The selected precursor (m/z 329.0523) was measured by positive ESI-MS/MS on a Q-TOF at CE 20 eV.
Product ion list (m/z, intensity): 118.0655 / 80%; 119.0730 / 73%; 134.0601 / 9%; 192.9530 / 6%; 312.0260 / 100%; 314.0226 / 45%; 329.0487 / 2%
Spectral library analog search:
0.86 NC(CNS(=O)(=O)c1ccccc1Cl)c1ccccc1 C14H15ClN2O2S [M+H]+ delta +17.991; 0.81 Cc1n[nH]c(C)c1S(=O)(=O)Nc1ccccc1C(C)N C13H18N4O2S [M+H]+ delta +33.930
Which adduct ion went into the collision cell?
[M+H]+
What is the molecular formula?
C14H14ClFN2O2S
Precursor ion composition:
C14H15ClFN2O2S+
Proposed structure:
NC(CNS(=O)(=O)c1cc(F)ccc1Cl)c1ccccc1
What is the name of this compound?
N-(2-amino-2-phenylethyl)-2-chloro-5-fluorobenzene-1-sulfonamide
